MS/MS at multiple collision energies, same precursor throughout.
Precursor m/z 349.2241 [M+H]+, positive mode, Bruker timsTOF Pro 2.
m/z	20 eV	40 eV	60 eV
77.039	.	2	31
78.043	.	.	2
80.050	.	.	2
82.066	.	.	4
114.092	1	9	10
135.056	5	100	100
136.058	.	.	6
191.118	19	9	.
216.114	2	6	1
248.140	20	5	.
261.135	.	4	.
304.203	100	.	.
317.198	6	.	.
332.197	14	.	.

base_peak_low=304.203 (C17H26N3O2+); base_peak_high=135.056 (C7H7N2O+)
{"formula": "C18H28N4O3", "smiles": "COCC1(C(N)=O)CCCN1C(=O)c1cc(C2CC2)n(C(C)(C)C)n1", "name": "1-(1-tert-butyl-5-cyclopropyl-1H-pyrazole-3-carbonyl)-2-(methoxymethyl)pyrrolidine-2-carboxamide"}
